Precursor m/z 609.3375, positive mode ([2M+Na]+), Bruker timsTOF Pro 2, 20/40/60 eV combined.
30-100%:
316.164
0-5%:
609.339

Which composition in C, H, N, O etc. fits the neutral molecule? C15H23N3O3. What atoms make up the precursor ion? C30H46N6NaO6+.
